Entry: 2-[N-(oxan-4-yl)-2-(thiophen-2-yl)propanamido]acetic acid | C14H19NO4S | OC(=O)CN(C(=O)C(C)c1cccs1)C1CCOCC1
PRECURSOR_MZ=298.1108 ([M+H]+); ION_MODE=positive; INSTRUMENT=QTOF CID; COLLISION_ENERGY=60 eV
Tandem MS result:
65.039 (2.8)
67.054 (12.7)
77.038 (14.1)
78.046 (11.2)
85.009 (2.7)
111.027 (100.0)
113.024 (3.2)
Ion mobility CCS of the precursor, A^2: 163.6
